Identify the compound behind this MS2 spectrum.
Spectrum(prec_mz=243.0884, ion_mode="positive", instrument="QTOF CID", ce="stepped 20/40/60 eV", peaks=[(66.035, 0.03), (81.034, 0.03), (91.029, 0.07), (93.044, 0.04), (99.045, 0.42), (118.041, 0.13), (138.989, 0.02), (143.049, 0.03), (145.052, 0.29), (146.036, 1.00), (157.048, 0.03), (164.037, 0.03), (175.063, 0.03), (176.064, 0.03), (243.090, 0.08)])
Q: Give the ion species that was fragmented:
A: [M+H-CH3OH]+
Q: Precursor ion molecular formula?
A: C12H11N4O2+
Q: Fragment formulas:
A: 175.063 C8H7N4O+; 146.036 C7H4N3O+; 145.052 C7H5N4+; 118.041 C6H4N3+; 99.045 C5H7O2+; 81.034 C5H5O+
Q: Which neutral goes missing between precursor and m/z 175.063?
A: C4H4O
Q: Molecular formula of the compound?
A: C13H14N4O3
Q: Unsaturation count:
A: 9
Q: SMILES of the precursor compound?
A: COC(=O)C1(CNC(=O)c2cc3ncccn3n2)CC1
